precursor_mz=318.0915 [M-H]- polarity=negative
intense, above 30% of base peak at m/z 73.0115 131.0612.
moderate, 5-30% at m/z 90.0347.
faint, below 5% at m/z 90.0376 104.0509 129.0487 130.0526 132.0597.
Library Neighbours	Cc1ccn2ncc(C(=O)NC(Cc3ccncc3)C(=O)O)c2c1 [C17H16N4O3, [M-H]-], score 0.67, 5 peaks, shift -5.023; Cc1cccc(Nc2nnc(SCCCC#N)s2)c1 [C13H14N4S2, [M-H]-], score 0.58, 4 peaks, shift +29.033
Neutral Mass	319.0991
Formula	C15H17N3O3S
Rdbe	9
Smiles	Cc1cccc2nc(C(=O)N3CCSCC3CC(=O)O)cn12
Instrument	Bruker timsTOF Pro 2
Collision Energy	60 eV
Ccs	175.5
